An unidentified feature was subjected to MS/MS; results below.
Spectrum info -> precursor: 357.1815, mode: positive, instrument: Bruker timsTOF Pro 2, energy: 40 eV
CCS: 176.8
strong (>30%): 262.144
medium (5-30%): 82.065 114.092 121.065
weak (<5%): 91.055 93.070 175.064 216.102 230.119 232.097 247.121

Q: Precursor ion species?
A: [M+H]+
Q: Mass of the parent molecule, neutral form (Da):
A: 356.1736
Q: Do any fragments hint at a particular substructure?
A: 91.055 = benzyl/tropylium
Q: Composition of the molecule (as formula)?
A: C20H24N2O4
Q: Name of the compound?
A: 1-[(2S,4R)-4-methoxy-2-[(pyridin-3-yloxy)methyl]pyrrolidin-1-yl]-2-(2-methoxyphenyl)ethan-1-one
Q: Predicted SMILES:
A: COc1ccccc1CC(=O)N1CC(OC)CC1COc1cccnc1
